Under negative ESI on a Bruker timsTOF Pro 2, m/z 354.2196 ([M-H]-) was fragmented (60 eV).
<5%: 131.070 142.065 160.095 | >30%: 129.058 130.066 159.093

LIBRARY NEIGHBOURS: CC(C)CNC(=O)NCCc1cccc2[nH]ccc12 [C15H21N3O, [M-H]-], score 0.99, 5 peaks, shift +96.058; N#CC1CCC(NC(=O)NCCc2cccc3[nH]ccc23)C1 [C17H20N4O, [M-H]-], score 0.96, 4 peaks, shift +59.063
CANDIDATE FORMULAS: C21H29N3O2 (+2.5 ppm), C16H27F2N7 (-7.7 ppm), C15H34ClN3O4 (+8.7 ppm); 30 CHNOPSFCl formulas within 10 ppm
FORMULA: C21H29N3O2
SMILES: O=C(NCCc1cccc2[nH]ccc12)NC1CCC2(CCOCC2)CC1
NAME: 3-[2-(1H-indol-4-yl)ethyl]-1-{3-oxaspiro[5.5]undecan-9-yl}urea
